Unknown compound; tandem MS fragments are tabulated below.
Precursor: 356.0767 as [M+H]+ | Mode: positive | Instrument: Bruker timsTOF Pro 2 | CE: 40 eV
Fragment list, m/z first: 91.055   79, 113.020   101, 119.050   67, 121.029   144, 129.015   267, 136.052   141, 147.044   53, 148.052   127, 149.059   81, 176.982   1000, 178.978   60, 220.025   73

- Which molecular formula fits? C16H15F2NO4S
- Candidate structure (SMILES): C1Oc2ccccc2OC1CN(C)S(=O)(=O)c1ccc(F)cc1F
